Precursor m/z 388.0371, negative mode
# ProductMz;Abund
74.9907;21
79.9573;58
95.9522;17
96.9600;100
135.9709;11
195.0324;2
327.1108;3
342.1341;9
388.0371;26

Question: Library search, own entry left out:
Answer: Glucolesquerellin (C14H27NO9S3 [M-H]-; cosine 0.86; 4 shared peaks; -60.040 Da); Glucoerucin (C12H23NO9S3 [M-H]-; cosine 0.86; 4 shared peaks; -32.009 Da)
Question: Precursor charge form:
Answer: [M-H]-
Question: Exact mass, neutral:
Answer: 389.0450
Question: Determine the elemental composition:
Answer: C11H19NO10S2
Question: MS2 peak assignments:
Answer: 135.9709 C2H2NO4S-, 96.9600 HO4S-, 95.9522 O4S-, 79.9573 O3S-, 74.9907 C2H3OS-
Question: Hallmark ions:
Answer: 96.9600 = hydrogen sulfate, 79.9573 = SO3 radical anion
Question: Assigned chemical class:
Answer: Organooxygen compounds
Question: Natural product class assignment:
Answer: Amino acids and Peptides / Amino acid glycosides
Question: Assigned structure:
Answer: C=CC(O)CC(=NOS(=O)(=O)O)SC1OC(CO)C(O)C(O)C1O
Question: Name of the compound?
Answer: Progoitrin
Question: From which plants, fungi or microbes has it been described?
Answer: Brassica napus, Brassica oleracea, Brassica rapa, Raphanus sativus and 9 more
Question: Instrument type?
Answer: Orbitrap ID-X, MSn scans merged into one pseudo-MS2
Question: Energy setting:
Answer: stepped or merged NCE 20/30/40/60
